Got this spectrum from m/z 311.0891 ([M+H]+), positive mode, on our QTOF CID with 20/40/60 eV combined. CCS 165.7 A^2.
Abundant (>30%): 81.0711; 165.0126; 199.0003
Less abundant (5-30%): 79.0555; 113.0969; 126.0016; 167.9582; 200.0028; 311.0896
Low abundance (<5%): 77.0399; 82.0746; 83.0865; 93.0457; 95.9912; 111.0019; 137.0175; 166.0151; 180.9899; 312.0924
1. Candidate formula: C14H18N2O2S2
2. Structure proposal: COCC1(CSc2nc3ccsc3c(=O)n2C)CCC1
